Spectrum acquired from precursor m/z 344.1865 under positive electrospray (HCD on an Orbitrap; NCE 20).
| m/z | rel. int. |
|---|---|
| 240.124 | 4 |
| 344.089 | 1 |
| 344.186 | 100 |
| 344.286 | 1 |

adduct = [M+H]+
formula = C21H21N5
precursor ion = C21H22N5+
groups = aniline nitrogen; benzene ring; pyrazole; pyrimidine
name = N-(4-ethylphenyl)-1-(4-methylbenzyl)-1H-pyrazolo[3,4-d]pyrimidin-4-amine
smiles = CCc1ccc(Nc2ncnc3c2cnn3Cc2ccc(C)cc2)cc1
